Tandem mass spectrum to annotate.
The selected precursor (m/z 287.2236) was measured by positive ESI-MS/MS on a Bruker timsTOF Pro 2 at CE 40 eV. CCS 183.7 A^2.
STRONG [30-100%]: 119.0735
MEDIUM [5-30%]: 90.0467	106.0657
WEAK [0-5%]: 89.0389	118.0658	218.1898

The [M+H]+ assignment implies a neutral mass of 287.2236 - 1.0073 = 286.2163 Da.
There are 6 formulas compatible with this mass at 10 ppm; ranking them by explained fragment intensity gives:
C17H26N4 +2.0 ppm, 100%
C14H27FN4O -2.0 ppm, 91%
C16H30O4 +6.7 ppm, 1%
best_formula=C17H26N4 ppm_error=+2.0 rdbe=7
Sub-formulas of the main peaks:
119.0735 C8H9N+, loss of C9H18N3
106.0657 C7H8N+, loss of C10H19N3
90.0467 C7H6+, loss of C10H21N4
Parts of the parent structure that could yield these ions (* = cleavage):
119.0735 *CNc1cccc(C*)c1
90.0467 *Cc1cccc(*)c1
Output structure C(CC)(CC)(CC)CNc1cccc(Cn2cncn2)c1, formula C17H26N4.
